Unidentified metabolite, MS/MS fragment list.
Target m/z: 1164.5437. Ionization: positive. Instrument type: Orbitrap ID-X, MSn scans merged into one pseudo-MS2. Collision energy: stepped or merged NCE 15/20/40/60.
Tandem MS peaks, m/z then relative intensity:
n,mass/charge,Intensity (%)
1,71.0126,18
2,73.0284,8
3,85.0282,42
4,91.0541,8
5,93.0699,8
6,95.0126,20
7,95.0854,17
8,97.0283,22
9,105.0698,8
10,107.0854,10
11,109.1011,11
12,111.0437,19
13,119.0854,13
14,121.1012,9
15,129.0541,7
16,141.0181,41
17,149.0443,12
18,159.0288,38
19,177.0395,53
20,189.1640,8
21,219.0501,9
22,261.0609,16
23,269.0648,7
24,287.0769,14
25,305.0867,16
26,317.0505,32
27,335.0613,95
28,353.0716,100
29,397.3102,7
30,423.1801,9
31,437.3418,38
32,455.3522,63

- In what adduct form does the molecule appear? [M+NH4]+
- Which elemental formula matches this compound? C54H82O26
- Annotation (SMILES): CC1OC(OC2C(OC3C(OC4C(OC5CCC6(C)C(CCC7(C)C6CC=C6C8CC(C)(C(=O)O)CCC8(C)CCC67C)C5(C)CO)OC(C(=O)O)C(O)C4O)OC(C(=O)O)C(O)C3O)OC(C(=O)O)C(O)C2O)C(O)C(O)C1O
